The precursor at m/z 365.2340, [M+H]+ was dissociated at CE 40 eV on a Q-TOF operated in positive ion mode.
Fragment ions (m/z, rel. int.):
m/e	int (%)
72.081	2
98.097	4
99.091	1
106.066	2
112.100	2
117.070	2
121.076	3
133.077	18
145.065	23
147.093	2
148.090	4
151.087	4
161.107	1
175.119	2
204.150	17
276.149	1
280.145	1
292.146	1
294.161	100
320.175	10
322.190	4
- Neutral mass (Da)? 364.2263
- Precursor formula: C22H29N4O+
- Main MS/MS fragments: 320.175 C20H22N3O+; 294.161 C18H20N3O+; 204.150 C12H18N3+; 145.065 C10H9O+; 133.077 C8H9N2+
- How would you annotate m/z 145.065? C10H9O+
- So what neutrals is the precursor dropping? C2H7N (dimethylamine or ethylamine) to 320.175
- Elemental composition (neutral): C22H28N4O
- In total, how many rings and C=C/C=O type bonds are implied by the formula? 11
- Notes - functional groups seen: amide, tertiary amine, benzene ring, pyridine, piperazine
- Annotation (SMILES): CCN1CCN(c2ccc(CNC(=O)c3ccc4c(c3)CCC4)cn2)CC1
